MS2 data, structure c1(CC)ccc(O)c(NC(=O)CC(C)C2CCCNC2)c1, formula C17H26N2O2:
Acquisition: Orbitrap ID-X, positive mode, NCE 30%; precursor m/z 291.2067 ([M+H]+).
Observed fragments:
mz = [110.096, 138.091, 154.123, 273.196, 291.207]
h = [0.60, 0.03, 1.00, 0.10, 0.05]
